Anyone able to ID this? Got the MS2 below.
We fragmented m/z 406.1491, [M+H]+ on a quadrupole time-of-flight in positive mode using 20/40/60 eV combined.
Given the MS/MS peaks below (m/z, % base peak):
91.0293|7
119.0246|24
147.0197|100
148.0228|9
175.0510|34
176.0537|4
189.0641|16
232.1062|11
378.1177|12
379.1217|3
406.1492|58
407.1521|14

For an [M+H]+ ion, the uncharged species has mass 406.1491 - 1.0073 = 405.1418 Da.
Formula: C19H18F3N5O2, +1.4 ppm, RDBE 12 (one of 131 candidates at 10 ppm).
Candidate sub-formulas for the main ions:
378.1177 C17H15F3N5O2+, loss of ethylene (C2H4)
232.1062 C10H13F3N3+, loss of C9H6N2O2
189.0641 C8H8F3N2+, loss of C11H11N3O2
175.0510 C9H7N2O2+, loss of C10H12F3N3
147.0197 C7H3N2O2+, loss of C12H16F3N3
91.0293 C5H3N2+, loss of C14H16F3N3O2
Which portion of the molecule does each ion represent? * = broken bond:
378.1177 *c1noc2ncc(C(=O)N3CCN(c4cc(C(F)(F)F)ccn4)CC3)cc12
232.1062 *N1CCN(c2cc(C(F)(F)F)ccn2)CC1
175.0510 *C(=O)c1cnc2onc(CC)c2c1
147.0197 *C(=O)c1cnc2onc(*)c2c1
The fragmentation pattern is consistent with CCc1noc2ncc(C(=O)N3CCN(c4cc(C(F)(F)F)ccn4)CC3)cc12, formula C19H18F3N5O2.
